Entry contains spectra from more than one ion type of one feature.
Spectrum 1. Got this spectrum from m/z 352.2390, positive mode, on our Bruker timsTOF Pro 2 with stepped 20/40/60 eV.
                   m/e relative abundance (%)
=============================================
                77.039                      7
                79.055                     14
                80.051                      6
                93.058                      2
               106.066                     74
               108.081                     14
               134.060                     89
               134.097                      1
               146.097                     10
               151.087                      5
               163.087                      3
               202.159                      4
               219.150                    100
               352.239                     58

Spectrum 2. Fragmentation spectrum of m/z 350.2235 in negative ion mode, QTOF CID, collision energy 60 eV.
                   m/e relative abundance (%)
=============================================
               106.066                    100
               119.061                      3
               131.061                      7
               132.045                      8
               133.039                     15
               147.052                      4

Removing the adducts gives 351.2317 from 352.2390 as [M+H]+; 351.2308 from 350.2235 as [M-H]-.
Elemental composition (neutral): C22H29N3O
Main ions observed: from the [M-H]- precursor, 133.039 C7H5N2O-, 132.045 C8H6NO-, 131.061 C8H7N2-, 106.066 C7H8N-
Putative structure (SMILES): CC(C)C(CNC(=O)c1cc[nH]c1C1CC1)N1CCc2ccccc2C1
What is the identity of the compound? 2-cyclopropyl-N-[3-methyl-2-(1,2,3,4-tetrahydroisoquinolin-2-yl)butyl]-1H-pyrrole-3-carboxamide
